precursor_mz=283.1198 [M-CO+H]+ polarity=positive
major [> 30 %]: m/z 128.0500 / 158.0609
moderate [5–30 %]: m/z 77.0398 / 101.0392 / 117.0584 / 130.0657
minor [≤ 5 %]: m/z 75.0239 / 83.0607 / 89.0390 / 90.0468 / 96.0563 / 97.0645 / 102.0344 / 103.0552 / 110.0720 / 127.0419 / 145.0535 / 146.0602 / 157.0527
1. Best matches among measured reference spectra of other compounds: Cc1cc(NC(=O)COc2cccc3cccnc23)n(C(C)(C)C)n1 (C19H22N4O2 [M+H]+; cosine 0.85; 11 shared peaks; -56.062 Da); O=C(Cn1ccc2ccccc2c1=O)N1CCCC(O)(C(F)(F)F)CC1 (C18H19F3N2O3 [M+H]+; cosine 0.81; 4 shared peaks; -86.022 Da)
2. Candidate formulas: C16H14N4O3 (+2.7 ppm), C15H19ClN2O3 (-3.2 ppm), C12H20ClFN2O4 (-6.9 ppm), C13H20F2O4S (+7.7 ppm), C13H18N4O3S (-8.1 ppm); 45 CHNOPSFCl formulas within 10 ppm
3. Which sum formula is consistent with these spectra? C15H19ClN2O3
4. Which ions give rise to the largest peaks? 158.0609 C10H8NO+, 128.0500 C9H6N+, 101.0392 C8H5+
5. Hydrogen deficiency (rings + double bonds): 7
6. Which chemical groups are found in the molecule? amide; methoxy; benzene ring; pyrrolidine; aryl chloride
7. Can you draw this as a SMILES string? COC1CC(C(N)=O)N(C(=O)c2cc(C)c(Cl)cc2C)C1
8. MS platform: Bruker timsTOF Pro 2
9. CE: 60 eV
10. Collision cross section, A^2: 163.5
